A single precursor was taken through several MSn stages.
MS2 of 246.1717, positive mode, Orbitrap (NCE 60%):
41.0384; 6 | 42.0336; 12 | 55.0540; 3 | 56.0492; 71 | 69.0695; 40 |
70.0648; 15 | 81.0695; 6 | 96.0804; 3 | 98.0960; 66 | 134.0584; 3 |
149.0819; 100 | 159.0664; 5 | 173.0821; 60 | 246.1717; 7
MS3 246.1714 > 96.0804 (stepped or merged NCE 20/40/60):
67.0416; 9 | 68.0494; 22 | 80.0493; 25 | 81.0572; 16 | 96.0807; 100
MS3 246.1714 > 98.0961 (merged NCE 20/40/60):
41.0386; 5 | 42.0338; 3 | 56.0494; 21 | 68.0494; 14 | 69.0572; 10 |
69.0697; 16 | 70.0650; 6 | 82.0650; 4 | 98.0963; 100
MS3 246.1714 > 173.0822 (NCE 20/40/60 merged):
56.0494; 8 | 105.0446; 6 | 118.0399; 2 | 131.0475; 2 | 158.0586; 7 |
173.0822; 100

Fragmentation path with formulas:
C13H20N5+ -(C7H10N4)-> C6H10N+
C13H20N5+ -(C7H8N4)-> C6H12N+
C13H20N5+ -(C4H11N)-> C9H9N4+
Precursor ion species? [M+H]+. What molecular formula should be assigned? C13H19N5. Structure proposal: CC1CCNCC1N(C)c1ncnc2[nH]ccc12.
